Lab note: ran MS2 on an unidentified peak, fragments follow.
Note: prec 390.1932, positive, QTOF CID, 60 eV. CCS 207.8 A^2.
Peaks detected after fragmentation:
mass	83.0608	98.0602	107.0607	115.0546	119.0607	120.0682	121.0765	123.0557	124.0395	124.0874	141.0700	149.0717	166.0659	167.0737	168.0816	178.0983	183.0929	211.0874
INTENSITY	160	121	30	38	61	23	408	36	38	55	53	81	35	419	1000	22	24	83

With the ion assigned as [M+H]+, the free molecule has mass 390.1932 - 1.0073 = 389.1859.
10 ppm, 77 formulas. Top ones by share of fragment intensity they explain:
C19H24FN5O3 -1.0 ppm, 100%
C22H23N5O2 +1.9 ppm, 100%
C20H28N3O3P -2.3 ppm, 100%
C21H28ClN3O2 -2.8 ppm, 100%
Parsimony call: C22H23N5O2 (+1.9 ppm, RDBE 14) beats C19H24FN5O3, which covers the fragments equally but needs more heteroatom kinds.
With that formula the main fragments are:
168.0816 C12H10N+, loss of C10H14N4O2
167.0737 C12H9N+, loss of C10H15N4O2
121.0765 C7H9N2+, loss of C15H15N3O2
98.0602 C5H8NO+, loss of C17H16N4O
83.0608 C4H7N2+, loss of C18H17N3O2
All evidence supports C22H23N5O2 with the connectivity CN1C(=O)CC(C(=O)NCc2ccc(-c3ccncc3)cc2)C1c1nccn1C.
Configuration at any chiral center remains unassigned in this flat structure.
